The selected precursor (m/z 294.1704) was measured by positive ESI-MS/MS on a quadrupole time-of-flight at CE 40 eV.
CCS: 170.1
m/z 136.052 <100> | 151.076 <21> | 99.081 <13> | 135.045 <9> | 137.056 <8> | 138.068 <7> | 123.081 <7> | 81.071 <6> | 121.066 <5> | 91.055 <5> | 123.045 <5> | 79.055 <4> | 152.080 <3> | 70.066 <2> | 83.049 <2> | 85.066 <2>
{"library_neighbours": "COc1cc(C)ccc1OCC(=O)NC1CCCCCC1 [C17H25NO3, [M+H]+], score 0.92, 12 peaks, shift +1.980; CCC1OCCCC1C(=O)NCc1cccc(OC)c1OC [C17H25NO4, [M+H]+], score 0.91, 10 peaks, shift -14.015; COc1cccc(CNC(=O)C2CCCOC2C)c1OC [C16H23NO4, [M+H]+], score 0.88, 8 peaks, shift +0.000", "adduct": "[M+H]+", "neutral_mass": "293.1627", "formula": "C16H23NO4", "smiles": "COc1cc(C)ccc1OCC(=O)NCC1(C)CCCO1"}
